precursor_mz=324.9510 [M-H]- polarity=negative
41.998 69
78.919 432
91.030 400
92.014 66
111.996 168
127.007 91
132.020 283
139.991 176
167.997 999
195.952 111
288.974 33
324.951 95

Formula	C11H8BrClN4O
Fragments	167.997 C6H3ClN3O-, 132.020 C6H2N3O-, 111.996 C5H3ClN-, 91.030 C5H3N2-, 78.919 Br-
Smiles	c1(C(=O)NNc2cccc(Cl)n2)cncc(Br)c1
Instrument	Orbitrap ID-X
Collision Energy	NCE 45%
